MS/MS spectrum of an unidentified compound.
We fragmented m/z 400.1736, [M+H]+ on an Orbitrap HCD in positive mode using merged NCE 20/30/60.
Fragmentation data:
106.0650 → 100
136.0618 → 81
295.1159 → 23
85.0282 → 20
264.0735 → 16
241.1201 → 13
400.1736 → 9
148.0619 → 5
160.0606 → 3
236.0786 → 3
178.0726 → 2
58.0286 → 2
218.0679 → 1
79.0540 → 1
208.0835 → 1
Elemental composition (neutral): C18H21N7O4. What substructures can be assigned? amide, alcohol, aniline nitrogen, benzene ring, imidazole, pyrimidine. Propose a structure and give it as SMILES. N(Cc1ccc(N)cc1)c1ncnc2c1ncn2C1OC(C(=O)NC)C(O)C1O. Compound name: Ab-meca.
